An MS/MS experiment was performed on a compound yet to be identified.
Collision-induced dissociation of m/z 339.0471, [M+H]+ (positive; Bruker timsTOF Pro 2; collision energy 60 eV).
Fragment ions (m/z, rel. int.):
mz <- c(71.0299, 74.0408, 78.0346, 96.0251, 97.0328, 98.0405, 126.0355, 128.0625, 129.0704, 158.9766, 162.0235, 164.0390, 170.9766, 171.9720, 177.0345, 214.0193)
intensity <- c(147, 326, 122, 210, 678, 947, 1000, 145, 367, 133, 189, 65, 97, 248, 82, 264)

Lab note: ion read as [M+H]+, so M = 339.0471 - 1.0073 = 338.0398 Da.
Elemental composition C16H13Cl2FN2O (+2.7 ppm, RDBE 10), picked from 124 formulas within 10 ppm.
Candidate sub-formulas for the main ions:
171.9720 C7H4Cl2N+, loss of C9H10FNO
162.0235 C10H7Cl+, loss of C6H7ClFN2O
158.9766 C7H5Cl2+, loss of C9H9FN2O
129.0704 C10H9+, loss of C6H5Cl2FN2O
128.0625 C10H8+, loss of C6H6Cl2FN2O
126.0355 C6H5FNO+, loss of C10H9Cl2N
98.0405 C5H5FN+, loss of C11H9Cl2NO
97.0328 C5H4FN+, loss of C11H10Cl2NO
96.0251 C5H3FN+, loss of C11H11Cl2NO
Substructure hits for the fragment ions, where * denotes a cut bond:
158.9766 *C(*)c1ccc(Cl)c(Cl)c1
126.0355 *C(=O)c1cncc(F)c1
98.0405 *c1cncc(F)c1
97.0328 *c1cncc(F)c1
Best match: O=C(c1cncc(F)c1)N1CCCC1c1ccc(Cl)c(Cl)c1 [C16H13Cl2FN2O]
